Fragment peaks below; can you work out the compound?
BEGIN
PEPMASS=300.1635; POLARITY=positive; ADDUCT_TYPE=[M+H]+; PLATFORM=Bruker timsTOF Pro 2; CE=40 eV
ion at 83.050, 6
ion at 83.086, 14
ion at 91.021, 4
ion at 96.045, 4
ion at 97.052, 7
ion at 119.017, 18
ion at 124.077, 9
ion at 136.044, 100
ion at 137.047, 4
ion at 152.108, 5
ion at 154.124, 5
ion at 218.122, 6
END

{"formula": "C15H25NO3S", "smiles": "C=CCCC(=O)N(C1CCCCC1)C1CCS(=O)(=O)C1"}
